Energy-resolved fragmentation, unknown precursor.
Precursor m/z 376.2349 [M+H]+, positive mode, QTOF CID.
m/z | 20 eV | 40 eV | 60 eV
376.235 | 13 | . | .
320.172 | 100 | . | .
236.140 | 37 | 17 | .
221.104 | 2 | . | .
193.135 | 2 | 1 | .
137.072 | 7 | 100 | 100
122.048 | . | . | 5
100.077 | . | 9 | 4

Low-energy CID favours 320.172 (C15H22N5O3+), whereas high-energy CID favours 137.072 (C7H9N2O+).
Fragments: 320.172 C15H22N5O3+, 236.140 C12H18N3O2+, 137.072 C7H9N2O+
Formula: C19H29N5O3
Smiles: COC1CC(c2nnc(C)o2)N(C(=O)c2cc(C(C)C)n(C(C)(C)C)n2)C1
